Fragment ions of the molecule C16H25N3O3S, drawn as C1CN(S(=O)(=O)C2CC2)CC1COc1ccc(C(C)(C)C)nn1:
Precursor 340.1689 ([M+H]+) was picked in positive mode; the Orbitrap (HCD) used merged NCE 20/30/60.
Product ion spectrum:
{41.0385:15% [C3H5+] / 55.0541:13% [C4H7+] / 82.0649:10% [C5H8N+] / 83.0727:3% [C5H9N+] / 84.0805:13% [C5H10N+] / 96.0805:4% / 105.0004:14% [C3H5O2S+] / 121.0278:4% / 124.1118:19% / 134.0268:73% [C4H8NO2S+] / 153.1021:11% [C8H13N2O+] / 163.0751:3% / 188.0738:100% [C8H14NO2S+] / 226.0970:5% / 270.0884:4% / 340.1680:68% [C16H26N3O3S+]}
